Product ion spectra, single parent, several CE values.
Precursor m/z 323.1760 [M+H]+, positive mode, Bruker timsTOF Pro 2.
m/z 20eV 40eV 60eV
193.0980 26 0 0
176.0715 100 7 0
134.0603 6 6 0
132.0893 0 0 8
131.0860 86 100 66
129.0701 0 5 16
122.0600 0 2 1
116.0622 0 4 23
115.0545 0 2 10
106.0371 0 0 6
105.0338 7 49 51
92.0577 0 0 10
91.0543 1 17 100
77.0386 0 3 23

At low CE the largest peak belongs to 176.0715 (C10H10NO2+); by high CE, 91.0543 (C7H7+) is largest.
Anyone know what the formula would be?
C20H22N2O2
Proposed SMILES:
O=C(CCNC(=O)c1ccccc1)NC1CCCc2ccccc21
